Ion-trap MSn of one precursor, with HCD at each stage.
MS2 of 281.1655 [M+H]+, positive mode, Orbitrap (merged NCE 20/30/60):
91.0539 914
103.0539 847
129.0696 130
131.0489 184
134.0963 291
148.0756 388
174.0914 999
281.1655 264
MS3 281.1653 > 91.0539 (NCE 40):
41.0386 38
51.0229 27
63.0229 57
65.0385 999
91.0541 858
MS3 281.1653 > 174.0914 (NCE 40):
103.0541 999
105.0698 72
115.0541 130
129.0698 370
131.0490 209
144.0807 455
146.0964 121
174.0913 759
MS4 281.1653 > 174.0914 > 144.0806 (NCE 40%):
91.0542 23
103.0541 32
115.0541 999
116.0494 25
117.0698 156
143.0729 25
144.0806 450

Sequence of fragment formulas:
C18H21N2O+ -(C11H14N2O)-> C7H7+
C18H21N2O+ -(C7H9N)-> C11H12NO+ -(CH2O)-> C10H10N+
Anyone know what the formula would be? C18H20N2O
Please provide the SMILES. NCCN(Cc1ccccc1)C(=O)C1Cc2ccccc21
